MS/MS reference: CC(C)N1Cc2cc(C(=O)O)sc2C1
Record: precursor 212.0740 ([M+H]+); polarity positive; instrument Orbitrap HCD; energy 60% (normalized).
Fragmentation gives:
41.038 227
43.054 198
44.979 335
55.054 119
58.065 77
58.995 97
65.038 657
67.054 650
77.038 214
78.046 235
85.010 177
95.049 378
99.026 610
109.011 334
110.018 72
111.026 357
125.005 145
127.021 999
137.006 179
155.016 832
